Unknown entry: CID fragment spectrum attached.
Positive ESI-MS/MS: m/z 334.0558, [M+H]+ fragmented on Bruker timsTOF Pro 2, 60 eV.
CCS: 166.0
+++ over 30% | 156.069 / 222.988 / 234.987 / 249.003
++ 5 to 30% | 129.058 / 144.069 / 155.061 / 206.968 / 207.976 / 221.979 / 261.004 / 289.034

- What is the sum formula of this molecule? C15H16BrN3O
- SMILES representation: c1cnc2cc(Br)ccc2c1N1CCCC(C(N)=O)C1
